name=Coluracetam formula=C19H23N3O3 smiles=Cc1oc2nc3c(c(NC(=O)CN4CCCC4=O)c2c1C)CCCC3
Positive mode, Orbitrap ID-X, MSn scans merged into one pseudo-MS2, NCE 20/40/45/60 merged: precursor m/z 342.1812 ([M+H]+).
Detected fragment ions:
intense, above 30% of base peak: 217.1337 | moderate, 5-30%: 69.0334 / 70.0650 / 98.0598 / 189.1023 / 201.1023 / 202.1101 / 342.1816
